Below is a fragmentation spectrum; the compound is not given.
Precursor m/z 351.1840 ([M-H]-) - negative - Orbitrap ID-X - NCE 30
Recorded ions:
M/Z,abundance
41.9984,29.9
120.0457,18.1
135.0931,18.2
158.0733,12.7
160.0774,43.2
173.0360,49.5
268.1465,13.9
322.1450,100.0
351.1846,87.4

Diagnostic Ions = 41.9984 = cyanate
Formula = C20H24N4O2
Groups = amide; benzene ring; pyrazole
Smiles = Cn1nc2c(c1CNC(=O)c1cccc(C(=O)NC3CC3)c1)CCCC2
